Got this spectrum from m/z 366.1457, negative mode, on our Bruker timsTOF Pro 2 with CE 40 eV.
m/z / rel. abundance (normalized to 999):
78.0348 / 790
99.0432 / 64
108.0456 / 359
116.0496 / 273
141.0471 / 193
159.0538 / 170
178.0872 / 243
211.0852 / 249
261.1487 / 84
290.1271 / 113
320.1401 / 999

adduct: [M+HCOO]-
neutral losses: CH2O2 (formic acid from the adduct) to 320.1401
formula: C19H19N3O2
rdbe: 12
smiles: O=C(NC1CCCOC1c1ccncc1)c1cc2ccccn2c1
name: N-[(2R,3S)-2-(pyridin-4-yl)oxan-3-yl]indolizine-2-carboxamide
